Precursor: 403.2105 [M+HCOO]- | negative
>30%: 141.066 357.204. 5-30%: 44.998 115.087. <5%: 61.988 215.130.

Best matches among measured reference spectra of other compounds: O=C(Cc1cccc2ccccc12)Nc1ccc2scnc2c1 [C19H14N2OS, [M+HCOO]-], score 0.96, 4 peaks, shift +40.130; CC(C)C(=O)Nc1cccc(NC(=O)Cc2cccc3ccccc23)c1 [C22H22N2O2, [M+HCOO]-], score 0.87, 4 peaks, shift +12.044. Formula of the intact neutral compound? C18H26N6O2. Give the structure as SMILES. CCCC(NC(=O)Nc1cnn(-c2cc(C)ccn2)c1CCC)C(N)=O. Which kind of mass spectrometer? Orbitrap ID-X. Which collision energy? NCE 15%.
